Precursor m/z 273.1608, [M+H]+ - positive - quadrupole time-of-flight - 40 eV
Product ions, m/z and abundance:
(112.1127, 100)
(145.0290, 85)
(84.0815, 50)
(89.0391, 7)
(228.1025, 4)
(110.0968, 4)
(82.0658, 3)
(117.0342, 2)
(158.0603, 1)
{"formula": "C16H20N2O2", "smiles": "CCN1CCCC(NC(=O)c2coc3ccccc23)C1", "name": "N-(1-ethylpiperidin-3-yl)-1-benzofuran-3-carboxamide"}
